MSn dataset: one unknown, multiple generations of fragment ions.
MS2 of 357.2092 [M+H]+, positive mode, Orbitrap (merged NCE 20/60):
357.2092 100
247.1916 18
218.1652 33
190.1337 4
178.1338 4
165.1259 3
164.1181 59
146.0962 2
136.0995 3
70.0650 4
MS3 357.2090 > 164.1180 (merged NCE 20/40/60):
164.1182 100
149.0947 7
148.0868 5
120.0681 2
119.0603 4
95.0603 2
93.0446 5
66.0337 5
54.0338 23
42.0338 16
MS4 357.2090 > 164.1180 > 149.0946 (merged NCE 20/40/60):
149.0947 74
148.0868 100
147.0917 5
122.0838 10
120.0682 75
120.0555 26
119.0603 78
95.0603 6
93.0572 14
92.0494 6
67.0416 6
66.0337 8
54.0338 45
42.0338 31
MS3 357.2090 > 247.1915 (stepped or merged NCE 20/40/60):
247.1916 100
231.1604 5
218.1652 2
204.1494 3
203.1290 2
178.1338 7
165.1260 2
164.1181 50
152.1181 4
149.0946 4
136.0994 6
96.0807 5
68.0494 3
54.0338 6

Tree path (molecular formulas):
C17H27F2N4O2+ -(C8H13F2NO2)-> C9H14N3+ -(CH3)-> C8H11N3+
C17H27F2N4O2+ -(C3H4F2O2)-> C14H23N4+
Question: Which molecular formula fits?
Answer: C17H26F2N4O2
Question: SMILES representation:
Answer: N1(c2cc(C)nc(C(C)C)n2)CCC(N(C)C(=O)COC(F)F)CC1
